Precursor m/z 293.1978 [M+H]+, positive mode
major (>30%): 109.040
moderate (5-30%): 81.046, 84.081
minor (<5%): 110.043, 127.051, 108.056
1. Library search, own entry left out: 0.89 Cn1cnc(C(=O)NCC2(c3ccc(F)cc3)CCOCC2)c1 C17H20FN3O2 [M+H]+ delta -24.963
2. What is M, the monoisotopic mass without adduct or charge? 292.1899
3. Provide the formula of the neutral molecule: C15H24N4O2
4. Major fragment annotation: 109.040 C5H5N2O+, 84.081 C5H10N+, 81.046 C4H5N2+
5. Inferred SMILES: C(=O)(CC(C)C)N1CCC(NC(=O)c2c[nH]c(C)n2)CC1
6. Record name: 2-methyl-N-[1-(3-methylbutanoyl)piperidin-4-yl]-1H-imidazole-4-carboxamide
7. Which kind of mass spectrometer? Bruker timsTOF Pro 2
8. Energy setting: 60 eV
9. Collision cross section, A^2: 170.0
